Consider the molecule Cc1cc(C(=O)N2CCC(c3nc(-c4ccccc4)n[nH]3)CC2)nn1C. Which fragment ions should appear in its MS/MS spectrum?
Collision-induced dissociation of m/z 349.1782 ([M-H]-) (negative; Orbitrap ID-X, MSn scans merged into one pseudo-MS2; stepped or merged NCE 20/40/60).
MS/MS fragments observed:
over 30%	198.104, 210.103, 349.178
5 to 30%	41.998, 170.072, 183.080, 227.130
up to 5%	184.088
